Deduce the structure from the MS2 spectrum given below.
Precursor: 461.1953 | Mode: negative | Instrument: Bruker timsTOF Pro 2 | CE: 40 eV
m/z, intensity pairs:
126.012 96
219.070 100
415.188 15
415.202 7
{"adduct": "[M+HCOO]-", "formula": "C22H29ClN4O2", "smiles": "CC(C)C(=O)N1CCC(NC(=O)c2cnn(-c3cccc(Cl)c3)c2C(C)C)CC1", "name": "1-(3-chlorophenyl)-N-[1-(2-methylpropanoyl)piperidin-4-yl]-5-(propan-2-yl)-1H-pyrazole-4-carboxamide"}
